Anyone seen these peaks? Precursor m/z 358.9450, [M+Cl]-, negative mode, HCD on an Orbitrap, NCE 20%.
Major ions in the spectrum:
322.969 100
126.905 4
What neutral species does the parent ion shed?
ClH (hydrogen chloride) to 322.969
Best-fit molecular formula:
C12H9IN2O
Substance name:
3-iodo-N-(pyridin-3-yl)benzamide
What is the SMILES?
O=C(Nc1cccnc1)c1cccc(I)c1
